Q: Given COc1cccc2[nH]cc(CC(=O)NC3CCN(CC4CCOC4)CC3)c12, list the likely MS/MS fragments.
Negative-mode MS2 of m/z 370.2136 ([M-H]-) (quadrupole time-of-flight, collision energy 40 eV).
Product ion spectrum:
145.053 , 1.00 (C9H7NO-)
159.034 , 0.05
160.037 , 0.18
160.077 , 0.03 (C10H10NO-)
186.020 , 0.67
229.058 , 0.12
325.182 , 0.15
Ion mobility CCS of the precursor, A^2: 200.2
